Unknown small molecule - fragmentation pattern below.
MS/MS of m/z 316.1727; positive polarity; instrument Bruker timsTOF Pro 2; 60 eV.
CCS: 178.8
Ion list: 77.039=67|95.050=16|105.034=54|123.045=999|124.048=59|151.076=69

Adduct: [M+H]+. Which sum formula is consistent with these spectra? C16H23F2NO3. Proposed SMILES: CCOc1cc(CNC2CCC(CO)C2)ccc1OC(F)F.
